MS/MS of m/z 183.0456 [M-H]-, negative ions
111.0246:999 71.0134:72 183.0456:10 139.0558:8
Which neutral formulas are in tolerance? C4H10ClFN4O (+0.9 ppm), C5H8N6S (-1.3 ppm), C7H11F3S (-2.6 ppm), C6H14Cl2N2 (-2.9 ppm), C9H9FO3 (-3.8 ppm); 6 CHNOPSFCl formulas within 5 ppm
Write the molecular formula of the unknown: C9H9FO3
Structural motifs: carboxylic acid; benzene ring; aryl fluoride
Record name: 2-(3-fluorophenoxy)propanoic acid
Elucidated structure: O(c1cccc(F)c1)C(C)C(=O)O
Which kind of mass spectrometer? Orbitrap ID-X
Energy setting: 20% (normalized)
